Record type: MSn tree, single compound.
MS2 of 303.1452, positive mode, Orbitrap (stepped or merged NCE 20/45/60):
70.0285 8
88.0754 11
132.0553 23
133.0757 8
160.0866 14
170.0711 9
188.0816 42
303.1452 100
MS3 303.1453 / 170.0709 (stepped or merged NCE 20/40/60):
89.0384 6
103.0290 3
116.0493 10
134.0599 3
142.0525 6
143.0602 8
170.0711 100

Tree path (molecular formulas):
C15H19N4O3+, minus C5H11NO3 gives C10H8N3+
{"adduct": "[M+H]+", "formula": "C15H18N4O3", "smiles": "N#Cc1ccncc1N1CCOC(C(=O)N2CCOCC2)C1"}
